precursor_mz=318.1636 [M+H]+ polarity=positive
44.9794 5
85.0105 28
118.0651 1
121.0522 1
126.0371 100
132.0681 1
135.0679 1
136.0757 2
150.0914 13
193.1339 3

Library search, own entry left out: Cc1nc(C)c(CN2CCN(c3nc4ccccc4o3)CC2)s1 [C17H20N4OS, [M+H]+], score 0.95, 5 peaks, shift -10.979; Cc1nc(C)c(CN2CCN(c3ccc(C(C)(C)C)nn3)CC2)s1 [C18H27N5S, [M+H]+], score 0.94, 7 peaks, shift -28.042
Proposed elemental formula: C17H23N3OS
Known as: 1-[(2,4-dimethyl-1,3-thiazol-5-yl)methyl]-4-(2-methoxyphenyl)piperazine
Translate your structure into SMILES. COc1ccccc1N1CCN(Cc2sc(C)nc2C)CC1
Instrument: Orbitrap ID-X
Which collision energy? NCE 60%
